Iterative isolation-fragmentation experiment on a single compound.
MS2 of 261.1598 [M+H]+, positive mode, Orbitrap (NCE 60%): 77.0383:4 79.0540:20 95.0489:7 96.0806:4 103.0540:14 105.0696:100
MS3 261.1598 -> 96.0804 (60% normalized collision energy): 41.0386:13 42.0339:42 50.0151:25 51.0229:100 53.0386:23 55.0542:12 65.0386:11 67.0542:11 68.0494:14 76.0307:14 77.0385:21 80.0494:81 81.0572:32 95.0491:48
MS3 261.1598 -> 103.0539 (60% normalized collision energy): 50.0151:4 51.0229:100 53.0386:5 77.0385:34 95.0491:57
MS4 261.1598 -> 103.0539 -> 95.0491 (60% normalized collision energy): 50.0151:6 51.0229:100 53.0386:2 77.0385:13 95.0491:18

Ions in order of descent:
C15H21N2O2+ -(C9H11NO2)-> C6H10N+
C15H21N2O2+ -(C7H14N2O2)-> C8H7+
formula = C15H20N2O2
class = Organoheterocyclic compounds / Azaspirodecane derivatives
smiles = O=C1NCC2(CCN(CCc3ccccc3)CC2)O1
name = fenspiride
